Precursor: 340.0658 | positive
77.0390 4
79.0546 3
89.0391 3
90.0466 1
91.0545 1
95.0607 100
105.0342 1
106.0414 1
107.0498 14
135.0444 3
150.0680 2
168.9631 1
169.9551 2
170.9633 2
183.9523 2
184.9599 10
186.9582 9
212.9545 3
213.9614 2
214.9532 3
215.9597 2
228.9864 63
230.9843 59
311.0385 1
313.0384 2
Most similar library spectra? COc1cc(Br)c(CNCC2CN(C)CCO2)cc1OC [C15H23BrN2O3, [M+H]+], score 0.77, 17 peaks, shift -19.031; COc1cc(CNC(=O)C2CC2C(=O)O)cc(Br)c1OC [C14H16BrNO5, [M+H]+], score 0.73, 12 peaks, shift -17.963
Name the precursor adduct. [M+H]+
Assigned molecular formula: C14H18BrN3O2
Peak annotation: 228.9864 C9H10BrO2+; 184.9599 C7H6BrO+; 107.0498 C7H7O+; 95.0607 C5H7N2+; 77.0390 C6H5+
So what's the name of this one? [(2-bromo-4,5-dimethoxyphenyl)methyl][(1-methyl-1H-pyrazol-4-yl)methyl]amine
Top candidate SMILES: COc1cc(Br)c(CNCc2cnn(C)c2)cc1OC
Instrument: Bruker timsTOF Pro 2
CE: stepped 20/40/60 eV
Collision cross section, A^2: 173.3
